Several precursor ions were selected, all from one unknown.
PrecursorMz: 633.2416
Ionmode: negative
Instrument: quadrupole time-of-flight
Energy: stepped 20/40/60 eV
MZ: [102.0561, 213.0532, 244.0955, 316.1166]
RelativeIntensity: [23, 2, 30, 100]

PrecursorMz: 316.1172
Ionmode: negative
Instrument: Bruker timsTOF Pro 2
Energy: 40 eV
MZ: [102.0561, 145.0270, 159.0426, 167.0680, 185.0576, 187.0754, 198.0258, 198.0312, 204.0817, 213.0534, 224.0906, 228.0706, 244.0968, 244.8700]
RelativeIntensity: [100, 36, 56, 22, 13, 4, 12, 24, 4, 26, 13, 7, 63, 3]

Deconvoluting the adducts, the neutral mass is 317.1244 from 633.2416 as [2M-H]-; 317.1245 from 316.1172 as [M-H]-.
Question: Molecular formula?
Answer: C15H18F3NO3
Question: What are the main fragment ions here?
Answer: from the [2M-H]- precursor, 316.1166 C15H17F3NO3-, 244.0955 C12H13F3NO-, 102.0561 C4H8NO2-
Question: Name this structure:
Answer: 3-{N-methyl-3-[3-(trifluoromethyl)phenyl]butanamido}propanoic acid
Question: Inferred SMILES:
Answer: CC(CC(=O)N(C)CCC(=O)O)c1cccc(C(F)(F)F)c1
